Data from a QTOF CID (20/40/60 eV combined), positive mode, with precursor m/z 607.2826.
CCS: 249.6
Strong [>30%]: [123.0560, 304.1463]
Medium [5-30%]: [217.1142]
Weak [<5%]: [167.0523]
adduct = [2M+H]+
formula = C16H18FN3O2
smiles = Cc1c(C(=O)N2CCOC(c3ccc(F)cc3)C2)cnn1C
